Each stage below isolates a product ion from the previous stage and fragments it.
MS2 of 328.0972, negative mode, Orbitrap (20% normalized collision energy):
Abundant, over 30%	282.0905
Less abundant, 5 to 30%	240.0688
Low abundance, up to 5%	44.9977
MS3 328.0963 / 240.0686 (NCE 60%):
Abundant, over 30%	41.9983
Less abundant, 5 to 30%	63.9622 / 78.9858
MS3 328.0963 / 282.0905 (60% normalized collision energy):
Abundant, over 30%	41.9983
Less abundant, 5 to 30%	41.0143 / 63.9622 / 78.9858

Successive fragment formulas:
C13H18N3O5S-, minus CH2O2 gives C12H16N3O3S-
Q: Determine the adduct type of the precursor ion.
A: [M+HCOO]-
Q: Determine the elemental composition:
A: C12H17N3O3S
Q: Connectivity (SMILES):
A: CC(C)c1ccc(C(=O)N=C(N)N)cc1S(C)(=O)=O
